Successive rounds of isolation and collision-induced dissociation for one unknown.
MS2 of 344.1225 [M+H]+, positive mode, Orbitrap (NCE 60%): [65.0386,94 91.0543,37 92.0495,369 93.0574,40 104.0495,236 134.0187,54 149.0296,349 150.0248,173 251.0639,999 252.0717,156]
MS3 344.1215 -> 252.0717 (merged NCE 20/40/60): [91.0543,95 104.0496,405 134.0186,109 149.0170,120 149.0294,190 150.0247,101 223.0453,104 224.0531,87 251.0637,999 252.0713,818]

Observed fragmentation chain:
C21H18N3S+ -(C6H6N)-> C15H12N2S+
Formula: C21H17N3S
Smiles: c1ccc(N=c2scc(-c3ccccc3)n2Cc2cccnc2)cc1
